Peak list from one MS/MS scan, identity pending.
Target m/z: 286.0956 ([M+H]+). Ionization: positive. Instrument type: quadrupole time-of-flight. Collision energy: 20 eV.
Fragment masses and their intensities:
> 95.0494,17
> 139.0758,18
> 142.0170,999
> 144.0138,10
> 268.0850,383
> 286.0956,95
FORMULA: C12H16ClN3O3
GROUPS: carboxylic acid, pyrimidine, aryl chloride
SMILES: O=C(O)C(CNc1ncc(Cl)cn1)C1CCOCC1
